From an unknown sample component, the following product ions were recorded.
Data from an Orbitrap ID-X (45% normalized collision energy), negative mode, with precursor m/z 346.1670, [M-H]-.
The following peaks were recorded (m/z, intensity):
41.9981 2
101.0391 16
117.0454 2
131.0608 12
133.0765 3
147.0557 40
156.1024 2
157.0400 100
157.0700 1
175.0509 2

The [M-H]- assignment implies a neutral mass of 346.1670 + 1.0073 = 347.1743 Da.
Within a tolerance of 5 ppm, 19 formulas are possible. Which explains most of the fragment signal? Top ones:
C20H21N5O -1.0 ppm, 97%
C10H27F2N7S2 +1.5 ppm, 57%
C12H23ClFN9 -1.8 ppm, 96%
C17H30FNOS2 -2.9 ppm, 57%
C17H22FN5O2 -4.3 ppm, 99%
Coverage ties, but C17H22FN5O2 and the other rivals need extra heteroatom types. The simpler C20H21N5O is right (-1.0 ppm; RDBE 13).
Which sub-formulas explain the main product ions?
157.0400 C9H5N2O-, loss of C11H15N3
147.0557 C8H7N2O-, loss of C12H13N3
133.0765 C8H9N2-, loss of C12H11N3O
131.0608 C8H7N2-, loss of C12H13N3O
Substructures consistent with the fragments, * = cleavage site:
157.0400 *C(=O)Cc1[nH]nc2ccccc12
133.0765 *Cc1[nH]nc2ccccc12
131.0608 *Cc1[nH]nc2ccccc12
These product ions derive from n1cccc2c1CN(C(=O)Cc1[nH]nc3ccccc13)CC1CCCN21, molecular formula C20H21N5O.
